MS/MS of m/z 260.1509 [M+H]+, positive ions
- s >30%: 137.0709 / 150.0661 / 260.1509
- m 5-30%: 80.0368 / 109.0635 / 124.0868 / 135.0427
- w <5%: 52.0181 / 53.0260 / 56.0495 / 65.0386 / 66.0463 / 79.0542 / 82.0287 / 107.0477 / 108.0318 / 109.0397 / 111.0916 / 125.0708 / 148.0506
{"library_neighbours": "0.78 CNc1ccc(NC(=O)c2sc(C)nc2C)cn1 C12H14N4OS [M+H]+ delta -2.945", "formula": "C13H17N5O", "fragments": "150.0661 C7H8N3O+, 137.0709 C7H9N2O+, 135.0427 C6H5N3O+", "groups": "amide, pyridine, pyrazole", "smiles": "c1(NC(=O)c2c(C)nn(C)c2C)ccc(NC)nc1", "instrument": "Orbitrap ID-X, MSn scans merged into one pseudo-MS2", "collision_energy": "NCE 20/40/45/60 merged"}
